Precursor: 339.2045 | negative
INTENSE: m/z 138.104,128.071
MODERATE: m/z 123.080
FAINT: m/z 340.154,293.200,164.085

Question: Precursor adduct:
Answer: [M+HCOO]-
Question: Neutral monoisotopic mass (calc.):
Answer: 294.2056
Question: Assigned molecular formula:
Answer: C15H26N4O2
Question: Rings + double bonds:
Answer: 5
Question: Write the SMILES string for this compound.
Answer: CCC1(NC(=O)Nc2cn(C)nc2C(C)C)CCOCC1
Question: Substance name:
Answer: 1-(4-ethyloxan-4-yl)-3-[1-methyl-3-(propan-2-yl)-1H-pyrazol-4-yl]urea
Question: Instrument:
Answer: Bruker timsTOF Pro 2
Question: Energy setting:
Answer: 40 eV
Question: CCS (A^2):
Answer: 187.7
